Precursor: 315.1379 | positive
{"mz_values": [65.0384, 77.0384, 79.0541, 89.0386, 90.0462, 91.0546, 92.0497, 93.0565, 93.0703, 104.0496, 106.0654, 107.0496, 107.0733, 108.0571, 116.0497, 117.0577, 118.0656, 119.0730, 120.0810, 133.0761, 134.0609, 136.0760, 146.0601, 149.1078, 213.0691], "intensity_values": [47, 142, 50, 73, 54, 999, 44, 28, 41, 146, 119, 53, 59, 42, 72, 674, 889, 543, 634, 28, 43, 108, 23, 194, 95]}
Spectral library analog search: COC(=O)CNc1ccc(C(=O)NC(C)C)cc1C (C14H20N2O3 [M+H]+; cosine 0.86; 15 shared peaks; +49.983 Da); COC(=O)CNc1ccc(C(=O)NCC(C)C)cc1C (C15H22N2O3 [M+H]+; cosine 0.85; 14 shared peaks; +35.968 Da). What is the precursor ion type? [M+H]+. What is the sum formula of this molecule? C14H22N2O4S. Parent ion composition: C14H23N2O4S+. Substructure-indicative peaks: 77.0384 = phenyl. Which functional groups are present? ester; methoxy; aniline nitrogen; sulfonamide; benzene ring. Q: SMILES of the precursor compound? Cc1ccc(S(=O)(=O)N(C)C(C)C)cc1NCC(=O)OC. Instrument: Bruker timsTOF Pro 2. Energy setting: 60 eV. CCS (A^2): 165.7.
